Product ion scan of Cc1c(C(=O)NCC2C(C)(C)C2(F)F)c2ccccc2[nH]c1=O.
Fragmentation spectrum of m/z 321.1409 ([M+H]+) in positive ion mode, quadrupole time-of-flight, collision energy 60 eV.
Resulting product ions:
mass/charge RA
77.039 11
79.055 4
89.039 3
103.055 30
115.055 28
116.050 7
128.050 5
130.066 100
140.050 13
142.066 30
144.044 5
158.061 13
159.068 13
160.076 4
185.072 7
203.082 7
